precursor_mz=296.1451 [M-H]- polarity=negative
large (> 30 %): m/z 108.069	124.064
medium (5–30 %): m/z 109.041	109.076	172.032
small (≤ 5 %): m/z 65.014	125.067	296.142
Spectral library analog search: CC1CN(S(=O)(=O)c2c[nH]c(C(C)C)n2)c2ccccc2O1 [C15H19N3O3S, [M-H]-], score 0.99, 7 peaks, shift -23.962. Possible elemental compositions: C14H23N3O2S (+4.3 ppm), C13H25ClFNO3 (+5.6 ppm), C9H21F2N7S (-7.9 ppm), C19H23NS (-9.2 ppm), C13H22F3NO3 (-9.4 ppm); 22 CHNOPSFCl formulas within 10 ppm. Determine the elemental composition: C14H23N3O2S. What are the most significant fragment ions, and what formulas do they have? 108.069 C6H8N2-, 65.014 C3HN2-. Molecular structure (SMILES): CC(C)c1nc(S(=O)(=O)N(CC2CC2)CC2CC2)c[nH]1. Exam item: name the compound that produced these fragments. N,N-bis(cyclopropylmethyl)-2-(propan-2-yl)-1H-imidazole-4-sulfonamide. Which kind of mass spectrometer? Bruker timsTOF Pro 2. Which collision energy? 40 eV. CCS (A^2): 170.7.
